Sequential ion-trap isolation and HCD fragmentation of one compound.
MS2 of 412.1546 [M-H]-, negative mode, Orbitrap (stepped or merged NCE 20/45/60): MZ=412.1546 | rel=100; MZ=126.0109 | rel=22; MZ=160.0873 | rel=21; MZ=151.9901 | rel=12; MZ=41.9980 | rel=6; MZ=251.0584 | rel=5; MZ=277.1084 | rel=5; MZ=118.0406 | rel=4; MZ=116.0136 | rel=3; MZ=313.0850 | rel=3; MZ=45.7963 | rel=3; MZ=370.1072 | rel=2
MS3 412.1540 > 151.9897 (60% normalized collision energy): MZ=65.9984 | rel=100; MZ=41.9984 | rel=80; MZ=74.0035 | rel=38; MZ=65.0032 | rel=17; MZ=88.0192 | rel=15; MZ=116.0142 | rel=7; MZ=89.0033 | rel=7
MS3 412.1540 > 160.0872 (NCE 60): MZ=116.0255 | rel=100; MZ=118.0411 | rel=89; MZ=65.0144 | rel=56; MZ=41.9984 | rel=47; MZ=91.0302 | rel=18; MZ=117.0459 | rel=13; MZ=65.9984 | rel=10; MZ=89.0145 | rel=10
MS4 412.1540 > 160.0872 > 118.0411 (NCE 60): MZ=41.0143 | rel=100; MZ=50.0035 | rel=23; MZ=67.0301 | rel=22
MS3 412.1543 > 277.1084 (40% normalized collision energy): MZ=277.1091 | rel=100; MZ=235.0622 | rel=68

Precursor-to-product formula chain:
C21H23ClN5O2- -(C12H13ClN2O2)-> C9H10N3- -(C3H6)-> C6H4N3-
C21H23ClN5O2- -(C5H10ClNO)-> C16H13N4O-
1. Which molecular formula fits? C21H24ClN5O2
2. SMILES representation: CC(C)CNC(=O)c1ccc(NC(=O)c2cnc3c(cnn3C(C)C)c2)cc1Cl
